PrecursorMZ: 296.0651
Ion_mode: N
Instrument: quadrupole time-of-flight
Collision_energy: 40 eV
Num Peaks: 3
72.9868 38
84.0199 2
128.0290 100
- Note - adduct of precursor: [M-H]-
- Monoisotopic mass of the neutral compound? 297.0718
- Formula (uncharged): C11H15N5OS2
- Main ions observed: 128.0290 C4H6N3S-
- Note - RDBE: 7
- Which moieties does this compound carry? urea; thiazole
- Identify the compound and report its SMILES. CCc1nnc(NC(=O)NCC(C)c2nccs2)s1
